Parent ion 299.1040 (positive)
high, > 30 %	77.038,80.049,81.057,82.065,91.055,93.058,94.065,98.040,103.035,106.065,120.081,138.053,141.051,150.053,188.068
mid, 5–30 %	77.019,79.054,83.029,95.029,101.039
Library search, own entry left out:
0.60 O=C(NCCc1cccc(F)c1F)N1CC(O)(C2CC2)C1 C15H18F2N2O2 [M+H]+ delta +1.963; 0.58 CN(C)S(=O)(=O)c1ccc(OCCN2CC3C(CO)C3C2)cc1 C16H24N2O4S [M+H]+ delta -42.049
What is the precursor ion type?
[M+H]+
Candidate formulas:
C11H17F3N2O2S (+1.5 ppm), C9H14N8O2S (+2.3 ppm), C21H14O2 (-8.9 ppm); 44 CHNOPSFCl formulas within 10 ppm
Molecular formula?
C11H17F3N2O2S
Canonical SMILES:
C#CCCN1CC(C(F)(F)F)C(S(=O)(=O)N(C)C)C1
Instrument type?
Bruker timsTOF Pro 2
Collision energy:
60 eV
CCS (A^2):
155.2
